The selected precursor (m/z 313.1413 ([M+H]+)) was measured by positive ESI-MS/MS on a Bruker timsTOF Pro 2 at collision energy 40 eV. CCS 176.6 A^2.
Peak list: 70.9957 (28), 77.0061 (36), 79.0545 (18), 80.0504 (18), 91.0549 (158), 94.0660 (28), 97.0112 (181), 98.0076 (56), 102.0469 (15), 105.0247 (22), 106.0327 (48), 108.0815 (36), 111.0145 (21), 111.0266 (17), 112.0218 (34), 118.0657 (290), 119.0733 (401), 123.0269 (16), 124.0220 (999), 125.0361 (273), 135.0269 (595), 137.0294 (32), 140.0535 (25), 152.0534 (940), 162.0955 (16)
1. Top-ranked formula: C15H24N2OS2
2. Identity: 4-[(2-cyclobutyl-1,3-thiazol-5-yl)methyl]-7,7-dimethyl-1lambda4,4-thiazepan-1-one
3. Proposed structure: CC1(C)CCN(Cc2cnc(C3CCC3)s2)CCS1=O
